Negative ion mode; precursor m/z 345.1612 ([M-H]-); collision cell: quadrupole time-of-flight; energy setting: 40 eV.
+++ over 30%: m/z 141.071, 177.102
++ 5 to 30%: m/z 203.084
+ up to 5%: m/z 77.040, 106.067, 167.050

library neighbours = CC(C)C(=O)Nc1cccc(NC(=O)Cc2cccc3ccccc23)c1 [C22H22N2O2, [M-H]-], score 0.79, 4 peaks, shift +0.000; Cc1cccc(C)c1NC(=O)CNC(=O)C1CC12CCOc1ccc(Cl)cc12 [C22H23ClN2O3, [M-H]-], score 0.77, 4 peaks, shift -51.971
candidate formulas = C22H22N2O2 (+1.0 ppm), C14H26N4O4S (+2.9 ppm), C18H18N8 (+8.8 ppm); 55 CHNOPSFCl formulas within 10 ppm
formula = C22H22N2O2
name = N-benzyl-2-[2-(naphthalen-1-yl)acetamido]propanamide
smiles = CC(NC(=O)Cc1cccc2ccccc12)C(=O)NCc1ccccc1
